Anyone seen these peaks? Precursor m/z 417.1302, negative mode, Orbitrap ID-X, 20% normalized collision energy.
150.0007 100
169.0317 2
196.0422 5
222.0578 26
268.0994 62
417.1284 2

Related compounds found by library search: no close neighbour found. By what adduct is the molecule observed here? [M-H]-. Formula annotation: C21H26N2O3S2. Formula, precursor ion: C21H25N2O3S2-. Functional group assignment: ester, benzene ring, thiophene. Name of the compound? ethyl 2-(benzylcarbamothioylamino)-5-ethyl-5-methyl-4,7-dihydrothieno[2,3-c]pyran-3-carboxylate. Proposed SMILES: CCOC(=O)c1c(NC(=S)NCc2ccccc2)sc2c1CC(C)(CC)OC2.
